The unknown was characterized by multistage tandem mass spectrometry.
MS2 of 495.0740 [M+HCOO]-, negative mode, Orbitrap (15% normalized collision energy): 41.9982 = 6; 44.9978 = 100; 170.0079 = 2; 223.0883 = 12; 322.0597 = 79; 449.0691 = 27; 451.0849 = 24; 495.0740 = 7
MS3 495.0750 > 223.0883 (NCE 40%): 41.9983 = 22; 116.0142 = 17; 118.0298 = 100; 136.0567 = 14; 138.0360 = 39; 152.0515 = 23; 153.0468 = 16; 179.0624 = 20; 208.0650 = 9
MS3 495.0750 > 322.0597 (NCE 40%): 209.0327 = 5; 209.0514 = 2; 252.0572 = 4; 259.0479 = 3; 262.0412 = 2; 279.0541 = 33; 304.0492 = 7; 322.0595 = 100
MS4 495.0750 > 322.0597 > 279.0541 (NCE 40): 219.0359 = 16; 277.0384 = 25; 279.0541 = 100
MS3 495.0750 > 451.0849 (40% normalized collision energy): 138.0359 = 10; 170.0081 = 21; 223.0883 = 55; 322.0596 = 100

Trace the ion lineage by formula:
C21H15F4N4O4S- -(CO2)-> C20H15F4N4O2S-
Question: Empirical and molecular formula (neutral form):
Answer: C20H14F4N4O2S
Question: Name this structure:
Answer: N-desmethyl enzalutamide
Question: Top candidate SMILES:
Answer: CC1(C)C(=O)N(c2ccc(C#N)c(C(F)(F)F)c2)C(=S)N1c1ccc(C(N)=O)c(F)c1
